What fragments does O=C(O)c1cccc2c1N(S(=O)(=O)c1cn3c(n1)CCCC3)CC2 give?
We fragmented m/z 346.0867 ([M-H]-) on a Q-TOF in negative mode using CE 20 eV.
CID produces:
185.0390 36 C7H9N2O2S-
238.1356 35
302.0975 100 C15H16N3O2S-
346.0869 30 C16H16N3O4S-
CCS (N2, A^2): 174.3
